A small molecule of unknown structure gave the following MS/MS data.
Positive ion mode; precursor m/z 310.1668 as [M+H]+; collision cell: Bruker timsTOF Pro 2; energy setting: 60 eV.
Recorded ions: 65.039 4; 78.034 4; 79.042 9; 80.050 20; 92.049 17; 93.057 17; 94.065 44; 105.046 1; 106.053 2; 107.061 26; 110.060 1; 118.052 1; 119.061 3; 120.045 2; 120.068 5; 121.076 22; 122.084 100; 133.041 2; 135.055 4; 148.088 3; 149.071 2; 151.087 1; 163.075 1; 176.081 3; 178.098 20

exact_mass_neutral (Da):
309.1590
Elemental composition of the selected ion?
C17H20N5O+
What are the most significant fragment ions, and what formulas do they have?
122.084 C7H10N2+; 107.061 C6H7N2+; 94.065 C6H8N+
m/z 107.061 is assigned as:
C6H7N2+
Proposed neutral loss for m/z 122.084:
C10H10N3O
MolecularFormula:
C17H19N5O
Ring/double-bond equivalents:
11
What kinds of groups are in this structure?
amide; aniline nitrogen; nitrile; pyridine
SMILES:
CN(C)c1cc(C(=O)N(CCC#N)Cc2cccnc2)ccn1
